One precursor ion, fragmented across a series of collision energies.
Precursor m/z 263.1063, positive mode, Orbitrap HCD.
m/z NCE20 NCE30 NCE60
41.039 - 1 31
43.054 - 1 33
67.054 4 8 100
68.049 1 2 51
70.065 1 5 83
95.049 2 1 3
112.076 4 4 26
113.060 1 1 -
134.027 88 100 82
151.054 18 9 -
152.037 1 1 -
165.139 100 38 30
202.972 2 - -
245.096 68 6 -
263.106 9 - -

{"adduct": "[M+H]+", "fragments": "245.096 C10H17N2O3S+; 151.054 C4H11N2O2S+; 134.027 C4H8NO2S+; 112.076 C6H10NO+; 70.065 C4H8N+; 68.049 C4H6N+; 67.054 C5H7+; 43.054 C3H7+", "formula": "C10H18N2O4S", "smiles": "O=C(O)C1CCC(NS(=O)(=O)N2CCCC2)C1"}
